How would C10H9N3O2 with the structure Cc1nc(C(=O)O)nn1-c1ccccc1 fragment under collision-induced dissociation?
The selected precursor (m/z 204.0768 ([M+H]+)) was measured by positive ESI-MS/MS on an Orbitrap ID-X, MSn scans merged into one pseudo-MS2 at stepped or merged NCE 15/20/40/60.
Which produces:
mz	intensity
204.0767	100
117.0446	43
95.0490	22
90.0337	9
89.0384	6
77.0384	8
65.0384	36
51.0229	8
